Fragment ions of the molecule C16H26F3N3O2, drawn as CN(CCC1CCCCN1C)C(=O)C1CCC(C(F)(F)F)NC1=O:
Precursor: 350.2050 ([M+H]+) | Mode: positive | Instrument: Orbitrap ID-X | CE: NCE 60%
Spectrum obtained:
44.0493 | 0.11; 55.0540 | 0.03; 58.0649 | 0.09; 67.0540 | 0.09; 70.0649 | 0.04; 84.0805 | 0.05; 95.0853 | 0.07; 98.0962 | 0.38; 126.1276 | 1.00; 157.1700 | 0.07
